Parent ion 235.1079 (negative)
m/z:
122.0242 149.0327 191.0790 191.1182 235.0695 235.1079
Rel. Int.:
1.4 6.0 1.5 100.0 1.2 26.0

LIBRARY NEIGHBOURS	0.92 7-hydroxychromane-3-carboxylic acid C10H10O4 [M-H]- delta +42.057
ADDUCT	[M-H]-
NEUTRAL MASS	236.1161
CANDIDATE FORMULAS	C7H17ClN6O (-0.3 ppm), C6H17N6O2P (+0.5 ppm), C10H18F2N2S (-3.0 ppm), C12H19ClF2 (+3.6 ppm), C12H16N2O3 (-3.9 ppm)
FORMULA	C12H16N2O3
FRAGMENTS	191.1182 C11H15N2O-
SMILES	CC(C)(C)CNC(=O)c1ccc(C(=O)O)nc1
INSTRUMENT	Orbitrap ID-X
COLLISION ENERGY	NCE 20
